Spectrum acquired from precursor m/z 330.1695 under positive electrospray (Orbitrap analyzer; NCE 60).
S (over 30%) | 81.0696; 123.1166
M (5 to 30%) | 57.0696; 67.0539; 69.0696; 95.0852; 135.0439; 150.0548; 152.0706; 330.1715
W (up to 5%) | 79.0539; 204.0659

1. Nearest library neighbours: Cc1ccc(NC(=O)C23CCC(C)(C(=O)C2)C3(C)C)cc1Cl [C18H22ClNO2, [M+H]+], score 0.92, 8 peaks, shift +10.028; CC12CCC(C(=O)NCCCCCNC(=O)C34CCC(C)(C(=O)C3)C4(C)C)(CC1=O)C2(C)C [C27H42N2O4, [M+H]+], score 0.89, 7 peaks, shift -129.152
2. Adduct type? [M+H]+
3. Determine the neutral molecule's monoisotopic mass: 329.1627
4. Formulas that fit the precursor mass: C17H25F2NOS (-0.8 ppm), C14H24ClN5O2 (+1.1 ppm), C19H23NO4 (-1.5 ppm), C14H23F4NO3 (+2.5 ppm), C12H20FN7O3 (+3.2 ppm); 19 CHNOPSFCl formulas within 5 ppm
5. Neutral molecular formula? C19H23NO4
6. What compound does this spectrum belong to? N-(2,3-DIHYDRO-1,4-BENZODIOXIN-6-YL)-4,7,7-TRIMETHYL-3-OXOBICYCLO[2.2.1]HEPTANE-1-CARBOXAMIDE
7. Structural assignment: CC12CCC(C(=O)Nc3ccc4c(c3)OCCO4)(CC1=O)C2(C)C
